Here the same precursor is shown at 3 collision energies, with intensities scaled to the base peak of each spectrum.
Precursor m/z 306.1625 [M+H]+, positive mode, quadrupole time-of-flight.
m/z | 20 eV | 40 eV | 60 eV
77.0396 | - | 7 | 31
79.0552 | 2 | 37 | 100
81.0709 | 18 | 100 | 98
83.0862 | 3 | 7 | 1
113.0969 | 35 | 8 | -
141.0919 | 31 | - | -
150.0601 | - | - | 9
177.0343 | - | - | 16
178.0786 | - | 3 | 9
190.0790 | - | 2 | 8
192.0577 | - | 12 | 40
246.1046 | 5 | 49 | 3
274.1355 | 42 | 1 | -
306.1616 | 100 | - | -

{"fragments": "274.1355 C15H17FN3O+, 246.1046 C13H13FN3O+, 192.0577 C9H7FN3O+, 141.0919 C8H13O2+, 113.0969 C7H13O+, 81.0709 C6H9+", "formula": "C16H20FN3O2", "smiles": "COCCC1(C(=O)Nc2nc3cc(F)ccc3n2C)CCC1"}
